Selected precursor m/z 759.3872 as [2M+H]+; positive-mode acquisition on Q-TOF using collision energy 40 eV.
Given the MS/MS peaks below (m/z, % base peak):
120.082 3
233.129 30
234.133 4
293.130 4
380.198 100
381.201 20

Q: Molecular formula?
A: C22H25N3O3
Q: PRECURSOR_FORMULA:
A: C44H51N6O6+
Q: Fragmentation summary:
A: 380.198 C22H26N3O3+; 293.130 C18H17N2O2+; 233.129 C13H17N2O2+
Q: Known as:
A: 1-(2,3-dihydro-1H-indol-1-yl)-2-{[2-methyl-3-(morpholine-4-carbonyl)phenyl]amino}ethan-1-one
Q: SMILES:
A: Cc1c(NCC(=O)N2CCc3ccccc32)cccc1C(=O)N1CCOCC1
